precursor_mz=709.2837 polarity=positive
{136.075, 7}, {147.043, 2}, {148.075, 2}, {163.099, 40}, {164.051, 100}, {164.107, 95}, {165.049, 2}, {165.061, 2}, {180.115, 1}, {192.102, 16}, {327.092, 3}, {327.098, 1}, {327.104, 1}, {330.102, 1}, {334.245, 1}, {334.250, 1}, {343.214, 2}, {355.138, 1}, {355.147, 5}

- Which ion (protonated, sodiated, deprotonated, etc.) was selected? [2M+H]+
- what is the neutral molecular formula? C20H19FN2O3
- In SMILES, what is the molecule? c1(OC)ccc2c(c1)CCCN2C(=O)C1CC(=O)Nc2cc(F)ccc21
- Which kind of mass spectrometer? Bruker timsTOF Pro 2
- Energy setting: 60 eV
- CCS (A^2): 259.4
